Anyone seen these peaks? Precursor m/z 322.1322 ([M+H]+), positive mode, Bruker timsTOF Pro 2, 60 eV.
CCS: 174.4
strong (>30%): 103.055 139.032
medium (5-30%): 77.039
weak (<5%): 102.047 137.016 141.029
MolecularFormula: C16H20ClN3O2
Proposed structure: Cc1cccc(Cl)c1CN1CC(O)C(Oc2cnn(C)c2)C1
